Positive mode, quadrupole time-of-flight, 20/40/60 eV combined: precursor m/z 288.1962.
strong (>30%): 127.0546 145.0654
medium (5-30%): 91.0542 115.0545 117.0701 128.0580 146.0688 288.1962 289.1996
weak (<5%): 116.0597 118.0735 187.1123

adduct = [M+H]+
formula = C18H25NO2
smiles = CC(C)c1ccc(C2CC2C(=O)NCC2CCOC2)cc1
